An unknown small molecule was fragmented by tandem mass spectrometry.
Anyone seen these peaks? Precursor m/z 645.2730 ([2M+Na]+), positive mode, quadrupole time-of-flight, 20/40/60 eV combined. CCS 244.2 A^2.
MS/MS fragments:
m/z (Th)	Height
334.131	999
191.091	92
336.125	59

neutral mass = 311.1416
precursor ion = C26H42N10NaO4S2+
fragments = 191.091 C7H12N4NaO+
formula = C13H21N5O2S
groups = urea; thioether; morpholine
smiles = Cn1cnnc1C1CN(C(=O)NCC2CCCS2)CCO1
